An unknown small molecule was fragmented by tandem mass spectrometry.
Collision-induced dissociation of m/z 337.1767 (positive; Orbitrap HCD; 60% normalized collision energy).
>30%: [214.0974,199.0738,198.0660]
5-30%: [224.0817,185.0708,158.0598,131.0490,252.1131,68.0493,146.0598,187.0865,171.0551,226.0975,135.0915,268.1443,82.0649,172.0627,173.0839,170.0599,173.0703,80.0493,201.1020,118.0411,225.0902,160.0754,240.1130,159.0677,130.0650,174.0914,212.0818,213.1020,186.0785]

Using [M+H]+, the arithmetic 337.1767 - 1.0073 gives 336.1694 Da for M.
Mass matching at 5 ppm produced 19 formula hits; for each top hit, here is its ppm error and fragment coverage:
C10H21F5N6O -0.8 ppm, 46%
C18H20N6O -1.3 ppm, 97%
C10H22ClFN10 -2.2 ppm, 82%
C15H21FN6O2 -4.7 ppm, 77%
Chosen: C18H20N6O. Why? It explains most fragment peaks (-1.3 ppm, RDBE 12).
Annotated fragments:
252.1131 C15H14N3O+, loss of C3H7N3
226.0975 C13H12N3O+, loss of C5H9N3
224.0817 C13H10N3O+, loss of C5H11N3
214.0974 C12H12N3O+, loss of C6H9N3
198.0660 C11H8N3O+, loss of C7H13N3
187.0865 C11H11N2O+, loss of C7H10N4
185.0708 C11H9N2O+, loss of C7H12N4
171.0551 C10H7N2O+, loss of C8H14N4
68.0493 C4H6N+, loss of C14H15N5O
The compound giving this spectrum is 3-(2-methoxyphenyl)-6-[4-(1H-1,2,3-triazol-1-yl)piperidin-1-yl]pyridazine, C18H20N6O, SMILES COc1ccccc1-c1ccc(N2CCC(n3ccnn3)CC2)nn1.
